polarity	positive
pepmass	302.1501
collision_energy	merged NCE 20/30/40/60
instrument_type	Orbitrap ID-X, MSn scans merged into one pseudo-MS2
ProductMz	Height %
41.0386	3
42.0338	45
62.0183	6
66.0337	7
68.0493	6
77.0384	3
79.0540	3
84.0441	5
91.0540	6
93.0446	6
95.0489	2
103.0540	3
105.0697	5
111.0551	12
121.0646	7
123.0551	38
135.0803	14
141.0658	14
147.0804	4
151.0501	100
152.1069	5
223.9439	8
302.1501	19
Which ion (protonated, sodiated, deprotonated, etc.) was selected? [M+H]+
Which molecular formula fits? C16H19N3O3
Give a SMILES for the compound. COc1ccc(CCNC(=O)Cn2cncc(C)c2=O)cc1
